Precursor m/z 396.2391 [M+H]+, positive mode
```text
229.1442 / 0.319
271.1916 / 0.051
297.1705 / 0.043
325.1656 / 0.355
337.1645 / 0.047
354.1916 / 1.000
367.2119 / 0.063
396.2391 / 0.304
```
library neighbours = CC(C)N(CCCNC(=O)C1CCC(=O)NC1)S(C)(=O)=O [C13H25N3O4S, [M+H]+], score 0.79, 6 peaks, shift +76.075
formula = C22H29N5O2
smiles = CC(C)n1c(N2CC3CN(C(=O)C4CCC(=O)NC4)CC3C2)nc2ccccc21
instrument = Orbitrap ID-X
collision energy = 45% (normalized)
